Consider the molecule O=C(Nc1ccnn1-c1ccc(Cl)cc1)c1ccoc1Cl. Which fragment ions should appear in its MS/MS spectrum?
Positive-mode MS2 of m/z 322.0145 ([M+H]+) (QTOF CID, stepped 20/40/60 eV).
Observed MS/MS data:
{"mz": 72.9850, "int": 0.10};
{"mz": 86.9641, "int": 0.16};
{"mz": 100.9796, "int": 0.04};
{"mz": 128.9744, "int": 1.00};
{"mz": 195.0327, "int": 0.06};
{"mz": 286.0388, "int": 0.03};
{"mz": 322.0152, "int": 0.87}
